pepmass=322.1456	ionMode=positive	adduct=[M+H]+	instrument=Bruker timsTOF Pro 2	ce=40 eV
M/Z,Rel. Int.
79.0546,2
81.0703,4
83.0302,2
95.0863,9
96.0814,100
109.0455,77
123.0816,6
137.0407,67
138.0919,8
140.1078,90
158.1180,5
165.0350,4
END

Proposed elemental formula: C17H20FNO4
Translate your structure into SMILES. O=C(O)CCC1CCCN(C(=O)C2Cc3cc(F)ccc3O2)C1
